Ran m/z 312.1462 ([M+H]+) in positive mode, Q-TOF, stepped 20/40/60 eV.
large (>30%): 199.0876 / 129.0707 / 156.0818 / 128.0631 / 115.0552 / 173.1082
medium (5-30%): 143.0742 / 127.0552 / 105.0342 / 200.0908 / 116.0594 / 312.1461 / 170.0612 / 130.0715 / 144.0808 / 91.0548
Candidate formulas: C8H19ClFN9O (+1.3 ppm), C16H17N5O2 (+2.2 ppm), C12H25NO6S (-4.3 ppm), C8H22ClN9S (-5.8 ppm); 28 CHNOPSFCl formulas within 10 ppm. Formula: C16H17N5O2. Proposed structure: Cc1nonc1CNC(=O)N1CC(C#N)C(c2ccccc2)C1.
